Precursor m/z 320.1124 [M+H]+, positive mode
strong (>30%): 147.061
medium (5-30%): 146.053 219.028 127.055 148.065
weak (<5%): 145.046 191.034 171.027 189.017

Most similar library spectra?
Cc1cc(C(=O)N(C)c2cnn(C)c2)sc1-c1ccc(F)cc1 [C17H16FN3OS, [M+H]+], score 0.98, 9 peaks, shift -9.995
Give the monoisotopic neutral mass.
319.1042
Which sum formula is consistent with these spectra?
C17H18FNO2S
Assign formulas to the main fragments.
219.028 C12H8FOS+
double_bond_equivalents:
9
Title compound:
1-[5-(4-fluorophenyl)-4-methylthiophene-2-carbonyl]-3-methylpyrrolidin-3-ol
Resolved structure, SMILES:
Cc1cc(C(=O)N2CCC(C)(O)C2)sc1-c1ccc(F)cc1
MS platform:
Bruker timsTOF Pro 2
Collision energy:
60 eV
CCS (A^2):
177.3
